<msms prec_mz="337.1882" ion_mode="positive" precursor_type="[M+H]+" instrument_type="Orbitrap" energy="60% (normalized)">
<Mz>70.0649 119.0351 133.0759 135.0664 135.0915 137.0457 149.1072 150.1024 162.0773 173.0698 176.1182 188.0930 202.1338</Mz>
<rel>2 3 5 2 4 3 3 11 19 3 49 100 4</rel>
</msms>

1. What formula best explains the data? C17H20N8
2. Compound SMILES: n1c[nH]c2c(N3CCN(c4nc(C)nc5c4CCC5)CC3)ncnc12
